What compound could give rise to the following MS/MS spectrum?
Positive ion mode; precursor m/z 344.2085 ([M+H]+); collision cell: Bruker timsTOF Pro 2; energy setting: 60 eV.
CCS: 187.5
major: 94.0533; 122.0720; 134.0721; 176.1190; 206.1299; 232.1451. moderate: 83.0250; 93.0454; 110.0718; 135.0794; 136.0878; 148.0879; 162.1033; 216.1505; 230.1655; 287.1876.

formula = C18H25N5O2
smiles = Cc1nccc(N2CCC(C3OCCCC3c3nc(C)no3)CC2)n1
